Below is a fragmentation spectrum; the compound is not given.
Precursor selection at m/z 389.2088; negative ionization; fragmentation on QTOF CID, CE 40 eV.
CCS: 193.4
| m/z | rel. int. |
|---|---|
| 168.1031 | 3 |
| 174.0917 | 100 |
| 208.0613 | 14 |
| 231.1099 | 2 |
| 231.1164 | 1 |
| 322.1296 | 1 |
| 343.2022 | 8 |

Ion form [M+HCOO]-; neutral M computed as 389.2088 - 44.9982 = 344.2106.
27 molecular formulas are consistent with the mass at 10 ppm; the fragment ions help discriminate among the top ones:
C20H28N2O3 +1.8 ppm, 98%
C18H30F2N2S +2.4 ppm, 99%
C14H29N6O2P +4.8 ppm, 99%
Coverage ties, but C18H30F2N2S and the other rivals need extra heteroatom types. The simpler C20H28N2O3 is right (+1.8 ppm; RDBE 8).
Consistent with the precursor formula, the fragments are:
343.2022 C20H27N2O3-, loss of formic acid from the adduct (CH2O2)
174.0917 C11H12NO-, loss of C10H17NO4
The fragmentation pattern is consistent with CC1(C)CCCC1(O)CNC(=O)Cc1cccc(N2CCCC2=O)c1, formula C20H28N2O3.
